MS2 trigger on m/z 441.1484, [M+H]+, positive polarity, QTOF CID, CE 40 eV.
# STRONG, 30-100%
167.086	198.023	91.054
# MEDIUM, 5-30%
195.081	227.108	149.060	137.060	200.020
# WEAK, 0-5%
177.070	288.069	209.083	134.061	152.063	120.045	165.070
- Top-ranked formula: C23H24N2O5S
- In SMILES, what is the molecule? COc1cc(CNC(=O)c2ccccc2NS(C)(=O)=O)ccc1OCc1ccccc1
- Common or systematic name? N-{[4-(benzyloxy)-3-methoxyphenyl]methyl}-2-methanesulfonamidobenzamide
